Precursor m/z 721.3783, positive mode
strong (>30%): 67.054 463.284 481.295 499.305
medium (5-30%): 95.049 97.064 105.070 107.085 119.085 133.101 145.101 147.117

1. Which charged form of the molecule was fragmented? [M+H]+
2. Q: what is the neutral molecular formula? C38H56O13
3. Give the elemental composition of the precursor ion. C38H57O13+
4. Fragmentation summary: 499.305 C30H43O6+, 481.295 C30H41O5+, 463.284 C30H39O4+, 119.085 C9H11+, 105.070 C8H9+, 97.064 C6H9O+, 95.049 C6H7O+, 67.054 C5H7+
5. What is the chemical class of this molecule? Lipids and lipid-like molecules > Steroids and steroid derivatives > Steroidal glycosides
6. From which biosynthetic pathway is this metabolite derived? Terpenoids > Triterpenoids > Cucurbitane triterpenoids
7. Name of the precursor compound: Arvenin I
8. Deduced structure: C1(O)C(CO)OC(OC2CC3C(=CCC4C3(C)C(=O)CC3(C)C(C(C)(O)C(=O)C=CC(C)(C)OC(C)=O)C(O)CC43C)C(C)(C)C2=O)C(O)C1O
9. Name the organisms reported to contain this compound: Citrullus colocynthis, Iberis umbellata
10. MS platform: Orbitrap ID-X
11. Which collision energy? stepped or merged NCE 15/20/60
